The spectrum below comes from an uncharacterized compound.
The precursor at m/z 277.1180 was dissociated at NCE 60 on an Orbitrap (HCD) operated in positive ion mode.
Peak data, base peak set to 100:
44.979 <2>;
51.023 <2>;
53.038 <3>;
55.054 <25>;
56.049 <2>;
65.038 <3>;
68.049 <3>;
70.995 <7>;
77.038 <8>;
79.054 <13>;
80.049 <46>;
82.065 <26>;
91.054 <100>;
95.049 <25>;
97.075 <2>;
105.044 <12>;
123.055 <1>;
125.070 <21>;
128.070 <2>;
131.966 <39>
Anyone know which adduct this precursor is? [M+H]+
Neutral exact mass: 276.1110
Give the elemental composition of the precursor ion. C14H17N2O4+
Major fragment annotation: 95.049 C6H7O+; 91.054 C7H7+; 82.065 C5H8N+; 80.049 C5H6N+; 55.054 C4H7+
Suggest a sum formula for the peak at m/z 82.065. C5H8N+
Assign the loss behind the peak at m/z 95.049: C8H10N2O3
Peaks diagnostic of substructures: 91.054 = benzyl/tropylium, 77.038 = phenyl
Elemental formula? C14H16N2O4
Rings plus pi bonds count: 8
Groups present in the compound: carboxylic acid, urea, benzene ring, piperidine
Connectivity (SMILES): N12CC(CCC1C(=O)O)N(OCc1ccccc1)C2=O
